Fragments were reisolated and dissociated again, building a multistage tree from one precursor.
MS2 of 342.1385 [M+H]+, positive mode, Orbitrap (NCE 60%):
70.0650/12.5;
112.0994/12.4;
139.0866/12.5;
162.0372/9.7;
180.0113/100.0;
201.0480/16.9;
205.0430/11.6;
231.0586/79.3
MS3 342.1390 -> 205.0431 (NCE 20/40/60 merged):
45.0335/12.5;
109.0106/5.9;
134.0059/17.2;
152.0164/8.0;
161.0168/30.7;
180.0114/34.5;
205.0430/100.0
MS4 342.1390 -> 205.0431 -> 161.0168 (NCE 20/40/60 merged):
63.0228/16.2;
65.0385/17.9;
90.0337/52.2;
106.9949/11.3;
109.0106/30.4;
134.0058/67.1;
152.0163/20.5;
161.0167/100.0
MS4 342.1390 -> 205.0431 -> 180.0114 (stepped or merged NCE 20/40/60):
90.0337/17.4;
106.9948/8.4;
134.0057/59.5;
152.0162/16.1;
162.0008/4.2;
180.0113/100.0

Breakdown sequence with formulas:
C17H20N5OS+ -(C7H11N3)-> C10H9N2OS+ -(C2H4O)-> C8H5N2S+
Formula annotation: C17H19N5OS. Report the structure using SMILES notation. O=C(c1nc2ccccc2s1)N1CCN(CCn2cccn2)CC1. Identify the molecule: (4-(2-(1H-pyrazol-1-yl)ethyl)piperazin-1-yl)(benzo)d(thiazol-2-yl)methanone.
